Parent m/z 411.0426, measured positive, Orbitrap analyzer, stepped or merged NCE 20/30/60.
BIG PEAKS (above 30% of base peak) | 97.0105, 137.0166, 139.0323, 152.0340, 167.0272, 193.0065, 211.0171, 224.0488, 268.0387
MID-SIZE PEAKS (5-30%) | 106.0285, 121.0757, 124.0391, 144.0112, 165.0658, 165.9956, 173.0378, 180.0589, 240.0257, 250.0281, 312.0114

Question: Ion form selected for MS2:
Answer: [M+H]+
Question: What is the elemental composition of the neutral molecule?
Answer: C15H14N4O6S2
Question: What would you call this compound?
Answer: ceftibuten
Question: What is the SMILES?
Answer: Nc1nc(C(=CCC(=O)O)C(=O)NC2C(=O)N3C(C(=O)O)=CCSC23)cs1
